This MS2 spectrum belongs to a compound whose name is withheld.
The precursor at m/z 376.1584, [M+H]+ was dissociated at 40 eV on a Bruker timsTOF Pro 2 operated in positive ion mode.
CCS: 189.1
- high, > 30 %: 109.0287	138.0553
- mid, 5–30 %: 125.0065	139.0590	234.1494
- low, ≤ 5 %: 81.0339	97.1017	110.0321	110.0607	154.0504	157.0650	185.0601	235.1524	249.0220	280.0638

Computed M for [M+H]+: 376.1584 - 1.0073 = 375.1511
82 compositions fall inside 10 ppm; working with C20H25NO4S (+1.9 ppm; RDBE 9).
Assign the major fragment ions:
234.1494 C14H20NO2+, loss of C6H6O2S
185.0601 C12H9O2+, loss of C8H17NO2S
138.0553 C7H8NO2+, loss of C13H18O2S
125.0065 C6H5OS+, loss of C14H21NO3
109.0287 C6H5O2+, loss of C14H21NO2S
81.0339 C5H5O+, loss of C15H21NO3S
Substructure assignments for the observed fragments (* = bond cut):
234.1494 *Cc1ccoc1C(=O)N(C)C1CCC(C)CC1
138.0553 *Cc1ccoc1C(=O)N(*)C
109.0287 *Cc1ccoc1C(*)=O
81.0339 *Cc1ccoc1*
Assigned: 3-[(benzenesulfonyl)methyl]-N-methyl-N-(4-methylcyclohexyl)furan-2-carboxamide / C20H25NO4S / CC1CCC(N(C)C(=O)c2occc2CS(=O)(=O)c2ccccc2)CC1
